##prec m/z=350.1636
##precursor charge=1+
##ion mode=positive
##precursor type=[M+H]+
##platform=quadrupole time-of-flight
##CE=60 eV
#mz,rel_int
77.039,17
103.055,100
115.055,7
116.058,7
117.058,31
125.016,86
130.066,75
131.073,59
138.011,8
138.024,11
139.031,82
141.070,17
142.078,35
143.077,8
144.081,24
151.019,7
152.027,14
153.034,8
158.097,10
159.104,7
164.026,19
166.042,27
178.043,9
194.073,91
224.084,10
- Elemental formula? C18H24ClN3O2
- Can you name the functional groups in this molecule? amide, tertiary amine, nitrile, benzene ring, morpholine, aryl chloride
- Resolved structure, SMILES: CC1COC(c2cccc(Cl)c2)CN1CCC(=O)N(C)CCC#N
